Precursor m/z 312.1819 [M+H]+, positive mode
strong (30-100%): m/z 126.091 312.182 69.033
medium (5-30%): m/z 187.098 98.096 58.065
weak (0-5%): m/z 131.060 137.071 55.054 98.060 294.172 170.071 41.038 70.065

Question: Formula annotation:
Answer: C17H21N5O
Question: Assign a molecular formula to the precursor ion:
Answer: C17H22N5O+
Question: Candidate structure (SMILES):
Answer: Cc1nc(NC(C)CN2CCCC2=O)cc(-c2ccccn2)n1
Question: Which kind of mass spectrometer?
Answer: Orbitrap ID-X
Question: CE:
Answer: stepped or merged NCE 20/45/60
